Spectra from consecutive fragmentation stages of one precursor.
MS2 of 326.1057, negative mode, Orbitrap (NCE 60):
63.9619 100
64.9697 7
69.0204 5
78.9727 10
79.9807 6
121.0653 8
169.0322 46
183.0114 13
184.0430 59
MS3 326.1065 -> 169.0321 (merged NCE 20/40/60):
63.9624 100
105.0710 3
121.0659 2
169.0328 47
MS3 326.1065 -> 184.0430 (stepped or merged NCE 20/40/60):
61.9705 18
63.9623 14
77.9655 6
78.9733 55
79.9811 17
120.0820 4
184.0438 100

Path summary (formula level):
C15H20NO5S- -(C7H11NO3)-> C8H9O2S-
C15H20NO5S- -(C7H10O3)-> C8H10NO2S-
1. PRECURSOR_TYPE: [M-H]-
2. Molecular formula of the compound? C15H21NO5S
3. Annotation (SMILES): CCc1ccccc1S(=O)(=O)NC(CC1CCOC1)C(=O)O
